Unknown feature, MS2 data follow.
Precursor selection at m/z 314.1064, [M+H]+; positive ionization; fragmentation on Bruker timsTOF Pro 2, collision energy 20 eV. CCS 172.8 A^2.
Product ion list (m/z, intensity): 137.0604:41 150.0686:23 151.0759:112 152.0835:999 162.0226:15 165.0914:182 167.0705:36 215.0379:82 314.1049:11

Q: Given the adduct [M+H]+, what is the neutral mass? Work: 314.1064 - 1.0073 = 313.0991 Da.
Of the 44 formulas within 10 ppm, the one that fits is C14H19NO5S (+2.3 ppm, RDBE 6).
Reading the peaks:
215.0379 C9H11O4S+, loss of C5H9NO
152.0835 C9H12O2+, loss of C5H8NO3S
151.0759 C9H11O2+, loss of C5H9NO3S
137.0604 C8H9O2+, loss of C6H11NO3S
Identified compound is N-cyclopropyl-2-(4,5-dimethoxy-2-methylbenzenesulfonyl)acetamide; C14H19NO5S; COc1cc(C)c(S(=O)(=O)CC(=O)NC2CC2)cc1OC
